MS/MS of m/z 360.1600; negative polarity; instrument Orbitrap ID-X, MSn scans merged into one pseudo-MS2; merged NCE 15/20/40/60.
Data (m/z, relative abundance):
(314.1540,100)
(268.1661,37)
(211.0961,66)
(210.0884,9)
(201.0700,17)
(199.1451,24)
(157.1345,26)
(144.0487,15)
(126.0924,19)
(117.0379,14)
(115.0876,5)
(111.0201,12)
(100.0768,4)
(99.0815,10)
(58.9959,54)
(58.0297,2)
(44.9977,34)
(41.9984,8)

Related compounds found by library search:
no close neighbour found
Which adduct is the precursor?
[M+HCOO]-
Chemical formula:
C14H25N3O3S
Calculated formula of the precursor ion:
C15H26N3O5S-
Which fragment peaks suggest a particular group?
41.9984 = cyanate
Molecular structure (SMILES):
C1SCN(C(=O)C(C)(C)C)C1C(=O)NCCCNC(C)=O
